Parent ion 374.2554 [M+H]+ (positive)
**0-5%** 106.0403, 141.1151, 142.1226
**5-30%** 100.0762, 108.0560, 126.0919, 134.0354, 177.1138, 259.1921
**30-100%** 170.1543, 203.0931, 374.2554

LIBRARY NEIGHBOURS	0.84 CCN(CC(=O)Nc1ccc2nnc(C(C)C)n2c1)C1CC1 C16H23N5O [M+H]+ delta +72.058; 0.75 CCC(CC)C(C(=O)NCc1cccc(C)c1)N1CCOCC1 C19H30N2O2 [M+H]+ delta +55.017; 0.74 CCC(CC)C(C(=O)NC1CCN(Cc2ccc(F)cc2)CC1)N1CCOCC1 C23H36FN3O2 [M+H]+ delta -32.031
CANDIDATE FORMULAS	C20H31N5O2 (+0.9 ppm), C17H35ClF3N3 (+2.6 ppm), C17H35N5O2S (-8.1 ppm); 20 CHNOPSFCl formulas within 10 ppm
FORMULA	C20H31N5O2
FRAGMENTS	259.1921 C15H23N4+, 203.0931 C10H11N4O+, 177.1138 C9H13N4+, 170.1543 C10H20NO+, 126.0919 C7H12NO+
SMILES	CCC(CC)C(C(=O)Nc1ccc2nnc(C(C)C)n2c1)N1CCOCC1
NAME	3-ethyl-2-(morpholin-4-yl)-N-[3-(propan-2-yl)-[1,2,4]triazolo[4,3-a]pyridin-6-yl]pentanamide
INSTRUMENT	Bruker timsTOF Pro 2
COLLISION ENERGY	20/40/60 eV combined
CCS	201.7
